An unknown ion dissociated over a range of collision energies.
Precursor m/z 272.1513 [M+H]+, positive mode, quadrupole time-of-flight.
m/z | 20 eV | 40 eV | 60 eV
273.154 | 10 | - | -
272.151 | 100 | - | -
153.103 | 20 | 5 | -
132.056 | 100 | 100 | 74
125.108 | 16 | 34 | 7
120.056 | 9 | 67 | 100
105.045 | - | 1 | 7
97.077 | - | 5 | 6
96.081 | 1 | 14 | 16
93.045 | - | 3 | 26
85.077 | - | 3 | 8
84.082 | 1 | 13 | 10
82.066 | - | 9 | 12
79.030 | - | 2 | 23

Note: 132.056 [C7H6N3+] is the top peak at low CE, replaced by 120.056 [C6H6N3+] once the energy is high.
Question: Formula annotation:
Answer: C14H17N5O
Question: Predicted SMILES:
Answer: O=C1CN(Cc2cnc3cnccn23)CCN1C1CC1
